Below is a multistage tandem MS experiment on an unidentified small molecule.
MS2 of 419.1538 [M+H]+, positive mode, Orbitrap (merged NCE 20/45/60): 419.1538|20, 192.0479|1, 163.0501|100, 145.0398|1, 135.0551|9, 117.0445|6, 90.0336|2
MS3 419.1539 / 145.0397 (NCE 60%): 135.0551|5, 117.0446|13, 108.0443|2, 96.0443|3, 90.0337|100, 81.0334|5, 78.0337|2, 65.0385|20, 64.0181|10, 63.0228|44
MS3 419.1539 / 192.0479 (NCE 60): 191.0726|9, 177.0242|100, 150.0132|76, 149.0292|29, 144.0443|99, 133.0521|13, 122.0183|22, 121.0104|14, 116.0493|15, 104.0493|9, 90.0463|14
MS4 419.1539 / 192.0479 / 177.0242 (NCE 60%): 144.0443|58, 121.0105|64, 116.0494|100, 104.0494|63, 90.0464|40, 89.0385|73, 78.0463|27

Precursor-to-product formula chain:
C23H23N4O2S+, minus C15H18N2OS gives C8H5N2O+
C23H23N4O2S+, minus C13H13N3O gives C10H10NOS+, minus CH3 gives C9H7NOS+
What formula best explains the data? C23H22N4O2S. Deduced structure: C1(c2nc(-c3ccccc3OC)cs2)CCN(C(=O)c2cn3ccccc3n2)CC1.
